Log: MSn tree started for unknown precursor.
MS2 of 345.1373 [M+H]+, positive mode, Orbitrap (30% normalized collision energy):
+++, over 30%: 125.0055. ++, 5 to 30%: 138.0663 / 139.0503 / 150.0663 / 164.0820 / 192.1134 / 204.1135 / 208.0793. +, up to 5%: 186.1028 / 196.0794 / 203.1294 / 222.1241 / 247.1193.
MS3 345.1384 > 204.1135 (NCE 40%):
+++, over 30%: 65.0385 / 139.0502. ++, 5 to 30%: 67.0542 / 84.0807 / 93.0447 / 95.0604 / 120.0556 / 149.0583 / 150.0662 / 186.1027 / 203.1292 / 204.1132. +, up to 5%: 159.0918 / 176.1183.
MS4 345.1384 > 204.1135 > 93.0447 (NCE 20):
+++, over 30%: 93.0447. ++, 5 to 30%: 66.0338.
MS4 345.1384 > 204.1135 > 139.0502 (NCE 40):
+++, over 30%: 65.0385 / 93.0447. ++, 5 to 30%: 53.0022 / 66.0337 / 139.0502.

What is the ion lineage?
C17H21N4O2S+ -(C6H7NOS)-> C11H14N3O+ -(C6H9NO)-> C5H5N2+
Formula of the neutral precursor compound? C17H20N4O2S
SMILES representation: c1cc(C(=O)NC(C)C2CN(C(=O)c3ccc(C)s3)C2)nnc1C
